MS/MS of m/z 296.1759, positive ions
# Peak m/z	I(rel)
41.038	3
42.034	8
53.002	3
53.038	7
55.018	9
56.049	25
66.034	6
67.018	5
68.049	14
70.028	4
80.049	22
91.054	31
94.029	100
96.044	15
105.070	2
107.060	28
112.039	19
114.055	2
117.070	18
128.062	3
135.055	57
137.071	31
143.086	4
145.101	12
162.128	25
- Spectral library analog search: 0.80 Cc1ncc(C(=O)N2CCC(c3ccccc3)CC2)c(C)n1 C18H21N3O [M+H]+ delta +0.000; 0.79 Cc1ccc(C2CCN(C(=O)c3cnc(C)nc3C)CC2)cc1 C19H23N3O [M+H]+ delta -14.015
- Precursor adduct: [M+H]+
- Composition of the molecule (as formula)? C18H21N3O
- Main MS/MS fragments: 162.128 C11H16N+; 137.071 C7H9N2O+; 135.055 C7H7N2O+; 107.060 C6H7N2+; 94.029 C5H4NO+; 91.054 C7H7+; 80.049 C5H6N+; 56.049 C3H6N+
- Which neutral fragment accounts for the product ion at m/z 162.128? C7H6N2O
- Assigned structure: C1C(Cc2ccccc2)CCN1C(=O)c1cnc(C)nc1C
- Which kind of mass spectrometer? Orbitrap ID-X
- Collision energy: NCE 60%
